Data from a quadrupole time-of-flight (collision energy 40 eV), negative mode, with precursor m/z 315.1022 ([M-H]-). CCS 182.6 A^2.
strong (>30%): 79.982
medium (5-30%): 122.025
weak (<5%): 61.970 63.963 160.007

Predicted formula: C13H20N2O5S
Elucidated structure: CCC1(NC(=O)c2cc(S(N)(=O)=O)c(C)o2)CCOCC1
